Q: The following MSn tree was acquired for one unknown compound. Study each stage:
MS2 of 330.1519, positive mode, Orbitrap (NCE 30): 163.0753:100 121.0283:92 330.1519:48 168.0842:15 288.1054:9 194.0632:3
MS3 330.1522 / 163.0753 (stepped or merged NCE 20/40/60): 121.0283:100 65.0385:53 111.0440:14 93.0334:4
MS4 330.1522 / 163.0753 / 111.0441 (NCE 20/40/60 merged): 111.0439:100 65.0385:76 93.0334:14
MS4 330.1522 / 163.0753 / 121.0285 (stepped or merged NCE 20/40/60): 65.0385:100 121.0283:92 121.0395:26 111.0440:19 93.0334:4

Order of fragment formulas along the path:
C19H24NO2S+, minus C9H13NS gives C10H11O2+, minus C4H4 gives C6H7O2+
C19H24NO2S+, minus C9H13NS gives C10H11O2+, minus C3H6 gives C7H5O2+
1. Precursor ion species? [M+H]+
2. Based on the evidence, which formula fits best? C19H23NO2S
3. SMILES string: CC(C)Oc1ccc(C(=O)N2CCC(c3ccsc3)CC2)cc1
